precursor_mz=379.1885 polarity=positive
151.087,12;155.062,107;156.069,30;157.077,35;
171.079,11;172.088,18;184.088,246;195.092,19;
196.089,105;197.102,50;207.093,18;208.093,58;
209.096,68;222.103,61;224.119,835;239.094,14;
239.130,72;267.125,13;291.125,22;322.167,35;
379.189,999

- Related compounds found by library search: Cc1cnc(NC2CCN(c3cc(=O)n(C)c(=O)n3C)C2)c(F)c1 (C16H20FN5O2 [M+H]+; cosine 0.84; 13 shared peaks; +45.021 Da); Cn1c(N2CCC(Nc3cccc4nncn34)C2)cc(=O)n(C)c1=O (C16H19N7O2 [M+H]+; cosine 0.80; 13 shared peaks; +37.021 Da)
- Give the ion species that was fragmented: [M+H]+
- Chemical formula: C20H22N6O2
- Substructures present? pyridine; pyrrolidine; pyrimidine
- What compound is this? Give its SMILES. Cn1c(N2CCC(Nc3ccc(-c4ccncc4)cn3)C2)cc(=O)n(C)c1=O
- Instrument: Bruker timsTOF Pro 2
- Energy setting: 20/40/60 eV combined
- CCS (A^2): 196.8
